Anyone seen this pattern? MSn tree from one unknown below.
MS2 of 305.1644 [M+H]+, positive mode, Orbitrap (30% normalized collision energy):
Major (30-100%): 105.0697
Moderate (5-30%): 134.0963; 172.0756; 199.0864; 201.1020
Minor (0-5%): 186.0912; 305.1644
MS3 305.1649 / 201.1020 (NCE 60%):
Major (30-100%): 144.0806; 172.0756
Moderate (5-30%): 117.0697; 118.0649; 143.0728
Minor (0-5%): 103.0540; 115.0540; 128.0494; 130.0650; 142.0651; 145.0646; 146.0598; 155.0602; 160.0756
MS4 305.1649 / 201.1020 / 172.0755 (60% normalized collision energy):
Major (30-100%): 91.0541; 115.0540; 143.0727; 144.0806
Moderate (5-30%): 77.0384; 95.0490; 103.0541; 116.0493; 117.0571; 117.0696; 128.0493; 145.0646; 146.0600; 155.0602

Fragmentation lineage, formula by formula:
C20H21N2O+, minus C8H8 gives C12H13N2O+, minus CH3N gives C11H10NO+
Top-ranked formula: C20H20N2O
Translate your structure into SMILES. Cc1ccc(CN2CCc3[nH]c4ccccc4c(=O)c3C2)cc1
